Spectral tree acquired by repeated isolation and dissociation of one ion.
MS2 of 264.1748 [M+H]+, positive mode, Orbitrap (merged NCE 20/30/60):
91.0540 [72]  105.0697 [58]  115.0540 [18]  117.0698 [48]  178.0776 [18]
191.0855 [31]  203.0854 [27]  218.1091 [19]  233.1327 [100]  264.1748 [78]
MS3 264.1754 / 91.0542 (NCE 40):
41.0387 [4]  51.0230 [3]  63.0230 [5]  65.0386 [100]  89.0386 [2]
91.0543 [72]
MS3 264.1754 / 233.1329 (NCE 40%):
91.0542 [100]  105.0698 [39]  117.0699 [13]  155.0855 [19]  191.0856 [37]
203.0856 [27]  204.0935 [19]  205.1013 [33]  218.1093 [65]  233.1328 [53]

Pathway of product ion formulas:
C19H22N+, minus C12H15N gives C7H7+
C19H22N+, minus CH5N gives C18H17+
Formula:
C19H21N
Name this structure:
nortriptyline
Elucidated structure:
CNCCC=C1c2ccccc2CCc2ccccc21
